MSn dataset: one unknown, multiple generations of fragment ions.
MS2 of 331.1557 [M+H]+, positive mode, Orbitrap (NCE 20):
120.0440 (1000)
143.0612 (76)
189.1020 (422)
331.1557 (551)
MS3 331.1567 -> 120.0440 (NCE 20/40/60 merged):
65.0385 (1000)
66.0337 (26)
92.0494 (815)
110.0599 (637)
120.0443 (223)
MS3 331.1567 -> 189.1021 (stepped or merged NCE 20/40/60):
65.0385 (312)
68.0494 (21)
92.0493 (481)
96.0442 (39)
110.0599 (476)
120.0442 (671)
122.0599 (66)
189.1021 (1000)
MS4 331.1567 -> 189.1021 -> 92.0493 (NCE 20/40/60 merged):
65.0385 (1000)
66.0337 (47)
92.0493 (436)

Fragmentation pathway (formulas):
C17H20FN4O2+ -(C10H14FN3O)-> C7H6NO+
C17H20FN4O2+ -(C6H7FN2O)-> C11H13N2O+ -(C5H7NO)-> C6H6N+
Elemental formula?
C17H19FN4O2
Q: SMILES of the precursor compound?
CCc1ncnc(OC2CCN(C(=O)c3cccnc3C)C2)c1F
